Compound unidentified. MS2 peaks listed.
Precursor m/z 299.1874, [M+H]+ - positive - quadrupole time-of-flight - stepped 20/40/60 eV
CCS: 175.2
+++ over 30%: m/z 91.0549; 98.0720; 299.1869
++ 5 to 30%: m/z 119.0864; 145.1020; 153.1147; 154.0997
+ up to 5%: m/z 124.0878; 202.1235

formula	C17H22N4O
smiles	CCC(C(=O)N1CC(n2nc(C)nc2C)C1)c1ccccc1
